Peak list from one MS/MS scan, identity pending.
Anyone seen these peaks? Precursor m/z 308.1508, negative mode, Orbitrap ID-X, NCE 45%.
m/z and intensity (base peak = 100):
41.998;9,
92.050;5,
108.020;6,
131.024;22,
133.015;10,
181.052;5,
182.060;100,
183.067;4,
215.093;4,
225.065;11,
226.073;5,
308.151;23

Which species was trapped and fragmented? [M-H]-. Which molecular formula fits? C17H19N5O. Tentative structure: C1CCCC(Nc2nc(Oc3ccccc3)nc3nc[nH]c23)C1.
